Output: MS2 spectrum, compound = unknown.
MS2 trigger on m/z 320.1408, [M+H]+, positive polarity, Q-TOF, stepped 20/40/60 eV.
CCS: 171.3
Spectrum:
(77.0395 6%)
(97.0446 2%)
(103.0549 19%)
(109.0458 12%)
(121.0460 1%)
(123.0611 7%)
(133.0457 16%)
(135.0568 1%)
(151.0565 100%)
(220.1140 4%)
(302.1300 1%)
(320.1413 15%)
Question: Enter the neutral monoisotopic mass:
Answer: 319.1332
Question: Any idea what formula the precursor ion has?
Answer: C16H19FN3O3+
Question: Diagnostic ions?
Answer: 109.0458 = fluorobenzyl
Question: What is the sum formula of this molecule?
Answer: C16H18FN3O3
Question: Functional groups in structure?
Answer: amide; benzene ring; pyrazole; aryl fluoride
Question: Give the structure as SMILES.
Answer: CCc1ccc(F)cc1C(=O)NC1COCC1Oc1cn[nH]c1
